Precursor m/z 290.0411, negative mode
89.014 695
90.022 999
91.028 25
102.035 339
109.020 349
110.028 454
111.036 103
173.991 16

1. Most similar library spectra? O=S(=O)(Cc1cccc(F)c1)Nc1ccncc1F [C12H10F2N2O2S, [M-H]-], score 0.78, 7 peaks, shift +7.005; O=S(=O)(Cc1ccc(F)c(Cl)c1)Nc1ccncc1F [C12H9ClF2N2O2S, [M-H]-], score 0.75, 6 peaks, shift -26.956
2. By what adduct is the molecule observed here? [M-H]-
3. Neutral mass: 291.0478
4. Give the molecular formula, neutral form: C13H10FN3O2S
5. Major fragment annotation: 109.020 C5H2FN2-; 90.022 C5H2N2-; 89.014 C5HN2-
6. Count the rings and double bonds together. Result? 10
7. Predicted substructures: nitrile; sulfonamide; benzene ring; pyridine; aryl fluoride
8. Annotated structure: N#Cc1ccc(CS(=O)(=O)Nc2ncccc2F)cc1
9. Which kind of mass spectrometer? Bruker timsTOF Pro 2
10. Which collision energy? 40 eV
11. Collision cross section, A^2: 161.7
